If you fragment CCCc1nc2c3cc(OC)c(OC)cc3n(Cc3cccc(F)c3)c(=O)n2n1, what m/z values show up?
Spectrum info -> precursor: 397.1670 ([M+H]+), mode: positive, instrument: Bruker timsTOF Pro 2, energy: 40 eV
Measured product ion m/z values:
{"mz": [83.0303,109.0457,245.0678,245.1039,260.0912,273.0992,287.1146,288.1226,397.1690], "RelativeIntensity": [4,100,5,3,37,18,4,12,19], "label": ["","C7H6F+","C11H9N4O3+","","C12H12N4O3+","C13H13N4O3+","C14H15N4O3+","","C21H22FN4O3+"]}
CCS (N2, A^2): 197.5
